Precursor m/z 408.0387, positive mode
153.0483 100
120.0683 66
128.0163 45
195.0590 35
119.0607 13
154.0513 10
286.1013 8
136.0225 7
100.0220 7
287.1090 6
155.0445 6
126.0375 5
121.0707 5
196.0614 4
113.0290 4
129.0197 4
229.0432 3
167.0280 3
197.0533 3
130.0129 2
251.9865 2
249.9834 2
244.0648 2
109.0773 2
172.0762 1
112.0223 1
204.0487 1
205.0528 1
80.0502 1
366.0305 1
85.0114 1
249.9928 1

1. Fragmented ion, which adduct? [M+H]+
2. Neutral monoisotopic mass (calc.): 407.0303
3. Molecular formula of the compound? C17H18BrN3O2S
4. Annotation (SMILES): N(C(C)=O)(c1nc(CN2CCOc3ccc(Br)cc32)cs1)C1CC1
5. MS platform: Bruker timsTOF Pro 2
6. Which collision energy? 40 eV
7. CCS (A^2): 179.7
